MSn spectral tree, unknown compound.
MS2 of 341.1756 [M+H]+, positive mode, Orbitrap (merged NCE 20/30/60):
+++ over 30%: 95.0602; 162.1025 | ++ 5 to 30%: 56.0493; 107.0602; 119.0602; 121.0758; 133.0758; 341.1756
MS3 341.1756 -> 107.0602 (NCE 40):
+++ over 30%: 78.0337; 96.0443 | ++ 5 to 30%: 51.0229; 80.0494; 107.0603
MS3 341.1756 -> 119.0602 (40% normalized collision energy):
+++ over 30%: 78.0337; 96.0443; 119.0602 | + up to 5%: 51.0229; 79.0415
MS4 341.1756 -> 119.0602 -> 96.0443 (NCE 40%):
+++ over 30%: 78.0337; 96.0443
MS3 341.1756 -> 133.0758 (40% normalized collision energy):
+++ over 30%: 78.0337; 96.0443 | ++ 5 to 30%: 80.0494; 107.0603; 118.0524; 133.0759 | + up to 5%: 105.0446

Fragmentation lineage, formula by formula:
C22H21N4+ -(C16H14N2)-> C6H7N2+
C22H21N4+ -(C15H14N2)-> C7H7N2+
C22H21N4+ -(C14H12N2)-> C8H9N2+
1. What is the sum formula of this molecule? C22H20N4
2. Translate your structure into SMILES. c1ccc(N2CCN(N=C3c4ccccc4-c4ccccc43)CC2)nc1
